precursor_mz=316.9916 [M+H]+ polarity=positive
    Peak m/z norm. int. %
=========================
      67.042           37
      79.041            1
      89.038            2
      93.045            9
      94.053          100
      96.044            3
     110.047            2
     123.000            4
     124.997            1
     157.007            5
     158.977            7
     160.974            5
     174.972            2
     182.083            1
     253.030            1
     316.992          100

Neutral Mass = 315.9840
Formula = C12H10Cl2N2O2S
Precursor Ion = C12H11Cl2N2O2S+
Fragments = 158.977 C7H5Cl2+; 94.053 C5H6N2+; 93.045 C5H5N2+
Name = 2,4-dichloro-5-methyl-N-(pyridin-4-yl)benzene-1-sulfonamide
Smiles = c1cc(NS(=O)(=O)c2cc(C)c(Cl)cc2Cl)ccn1
Instrument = Bruker timsTOF Pro 2
Collision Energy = 20/40/60 eV combined
Ccs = 169.6
